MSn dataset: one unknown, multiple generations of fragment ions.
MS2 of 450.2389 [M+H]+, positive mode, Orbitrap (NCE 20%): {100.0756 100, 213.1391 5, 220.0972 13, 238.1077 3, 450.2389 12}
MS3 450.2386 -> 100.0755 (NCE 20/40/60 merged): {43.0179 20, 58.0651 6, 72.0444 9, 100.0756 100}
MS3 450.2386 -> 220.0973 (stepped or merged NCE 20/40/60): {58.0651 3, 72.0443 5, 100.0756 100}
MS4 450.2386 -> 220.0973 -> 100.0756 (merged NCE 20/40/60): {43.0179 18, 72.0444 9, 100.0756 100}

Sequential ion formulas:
C26H32N3O4+ -(C21H22N2O3)-> C5H10NO+
C26H32N3O4+ -(C14H18N2O)-> C12H14NO3+ -(C7H4O2)-> C5H10NO+
1. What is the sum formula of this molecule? C26H31N3O4
2. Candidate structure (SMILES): CC(=O)NCCCOc1ccc(C(=O)N2CCC(N3C(=O)CCc4ccccc43)CC2)cc1
